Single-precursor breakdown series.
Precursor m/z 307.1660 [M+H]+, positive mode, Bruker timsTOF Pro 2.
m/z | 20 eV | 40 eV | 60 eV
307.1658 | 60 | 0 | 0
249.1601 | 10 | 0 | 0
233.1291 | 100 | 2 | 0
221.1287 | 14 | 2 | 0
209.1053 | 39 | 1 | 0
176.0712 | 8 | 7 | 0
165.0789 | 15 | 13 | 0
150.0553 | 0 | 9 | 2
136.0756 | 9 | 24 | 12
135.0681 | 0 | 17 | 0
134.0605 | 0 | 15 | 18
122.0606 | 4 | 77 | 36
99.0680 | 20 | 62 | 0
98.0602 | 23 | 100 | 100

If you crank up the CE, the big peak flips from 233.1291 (C13H17N2O2+) to 98.0602 (C5H8NO+).
Assigned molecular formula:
C16H22N2O4
Deduced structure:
CCOCC(=O)Nc1ccc(OC2CCN(C)C2=O)cc1C
